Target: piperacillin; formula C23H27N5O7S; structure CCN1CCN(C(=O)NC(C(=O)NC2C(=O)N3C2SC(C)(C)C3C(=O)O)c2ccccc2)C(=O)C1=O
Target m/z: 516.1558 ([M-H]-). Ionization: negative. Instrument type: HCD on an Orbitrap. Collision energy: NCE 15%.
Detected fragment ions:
peak_mz = 233.0380; 330.0906
INTENSITY = 100; 70
assignment = C11H9N2O2S-; C16H16N3O3S-
